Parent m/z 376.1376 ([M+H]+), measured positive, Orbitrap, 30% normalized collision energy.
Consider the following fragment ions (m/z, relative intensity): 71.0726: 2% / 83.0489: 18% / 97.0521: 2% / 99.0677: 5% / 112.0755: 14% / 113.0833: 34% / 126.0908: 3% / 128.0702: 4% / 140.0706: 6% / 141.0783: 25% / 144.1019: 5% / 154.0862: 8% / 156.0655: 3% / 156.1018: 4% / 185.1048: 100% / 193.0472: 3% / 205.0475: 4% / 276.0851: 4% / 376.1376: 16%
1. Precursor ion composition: C17H21F3NO5+
2. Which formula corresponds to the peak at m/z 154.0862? C8H12NO2+
3. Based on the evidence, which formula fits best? C17H20F3NO5
4. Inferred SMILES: O=C(COc1ccccc1OCC(F)(F)F)N1CCOCC12CCOC2
